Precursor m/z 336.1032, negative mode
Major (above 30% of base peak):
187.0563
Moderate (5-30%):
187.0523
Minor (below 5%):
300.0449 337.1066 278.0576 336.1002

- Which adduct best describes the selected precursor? [M-H]-
- Candidate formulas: C15H19N3O4S (+2.5 ppm), C13H22ClFN3O2P (-5.2 ppm), C10H17F2N7O2S (-8.2 ppm), C14H18F3NO5 (-9.6 ppm); 69 CHNOPSFCl formulas within 10 ppm
- Top-ranked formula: C15H19N3O4S
- Canonical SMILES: CC(C)Cn1cnc(S(=O)(=O)Nc2ccc(CC(=O)O)cc2)c1
- MS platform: Bruker timsTOF Pro 2
- CE: 20 eV
- Collision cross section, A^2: 180.2
